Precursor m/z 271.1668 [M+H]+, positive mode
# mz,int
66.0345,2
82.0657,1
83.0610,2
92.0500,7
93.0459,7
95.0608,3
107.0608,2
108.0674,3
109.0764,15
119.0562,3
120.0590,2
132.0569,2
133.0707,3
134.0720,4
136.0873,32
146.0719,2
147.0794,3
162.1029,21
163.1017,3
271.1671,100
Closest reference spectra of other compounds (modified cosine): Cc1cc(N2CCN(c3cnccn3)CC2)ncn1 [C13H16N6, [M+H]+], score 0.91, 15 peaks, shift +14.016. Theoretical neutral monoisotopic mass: 270.1593. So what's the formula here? C14H18N6. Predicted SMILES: Cc1cc(N2CCN(c3nccnc3C)CC2)ncn1. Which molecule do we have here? 4-methyl-6-[4-(3-methylpyrazin-2-yl)piperazin-1-yl]pyrimidine. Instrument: Bruker timsTOF Pro 2. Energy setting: stepped 20/40/60 eV. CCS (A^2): 167.4.
